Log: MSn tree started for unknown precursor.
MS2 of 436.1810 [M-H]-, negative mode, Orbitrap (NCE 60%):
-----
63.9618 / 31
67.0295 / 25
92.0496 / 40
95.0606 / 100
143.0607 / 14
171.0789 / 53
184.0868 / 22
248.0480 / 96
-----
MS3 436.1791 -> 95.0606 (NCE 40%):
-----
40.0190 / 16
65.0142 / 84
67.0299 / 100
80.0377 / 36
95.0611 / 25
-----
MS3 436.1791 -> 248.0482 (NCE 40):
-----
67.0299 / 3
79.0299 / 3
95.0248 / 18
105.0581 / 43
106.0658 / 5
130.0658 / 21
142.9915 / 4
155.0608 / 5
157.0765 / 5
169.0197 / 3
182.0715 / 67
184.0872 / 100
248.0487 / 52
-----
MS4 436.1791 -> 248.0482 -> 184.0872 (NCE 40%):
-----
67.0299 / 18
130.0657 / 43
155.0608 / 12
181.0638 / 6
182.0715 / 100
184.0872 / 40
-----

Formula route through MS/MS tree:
C23H26N5O2S- -(C18H19N3O2S)-> C5H7N2-
Question: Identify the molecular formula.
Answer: C23H27N5O2S
Question: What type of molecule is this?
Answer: Benzene and substituted derivatives / Sulfanilides
Question: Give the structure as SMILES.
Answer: CCCn1c(CCc2cccc(NS(=O)(=O)c3cnn(CC)c3)c2)nc2ccccc21
Question: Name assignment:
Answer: 1-ETHYL-N-{3-[2-(1-PROPYL-1H-1,3-BENZODIAZOL-2-YL)ETHYL]PHENYL}-1H-PYRAZOLE-4-SULFONAMIDE
